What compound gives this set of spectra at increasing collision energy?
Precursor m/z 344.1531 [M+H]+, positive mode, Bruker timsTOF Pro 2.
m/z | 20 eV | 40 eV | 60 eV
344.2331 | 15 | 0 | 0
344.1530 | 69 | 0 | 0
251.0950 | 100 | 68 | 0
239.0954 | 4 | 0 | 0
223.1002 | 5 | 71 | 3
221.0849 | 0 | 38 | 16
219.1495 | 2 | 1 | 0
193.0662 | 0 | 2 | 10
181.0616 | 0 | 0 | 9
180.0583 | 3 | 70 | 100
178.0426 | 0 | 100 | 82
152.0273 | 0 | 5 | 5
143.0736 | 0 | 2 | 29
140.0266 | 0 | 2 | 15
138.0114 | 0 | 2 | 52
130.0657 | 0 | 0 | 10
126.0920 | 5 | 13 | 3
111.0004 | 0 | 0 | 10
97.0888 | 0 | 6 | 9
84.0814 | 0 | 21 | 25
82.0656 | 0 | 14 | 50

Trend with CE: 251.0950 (C13H16ClN2O+) dominant early, 180.0583 (C10H11ClN+) dominant late.
Fragments: 251.0950 C13H16ClN2O+; 223.1002 C12H16ClN2+; 221.0849 C12H14ClN2+; 180.0583 C10H11ClN+; 178.0426 C10H9ClN+; 143.0736 C10H9N+; 140.0266 C7H7ClN+; 138.0114 C7H5ClN+
Formula: C19H22ClN3O
Smiles: CN(CCc1ccccn1)C1CCCN(c2ccccc2Cl)C1=O
Name: 1-(2-chlorophenyl)-3-{methyl[2-(pyridin-2-yl)ethyl]amino}piperidin-2-one
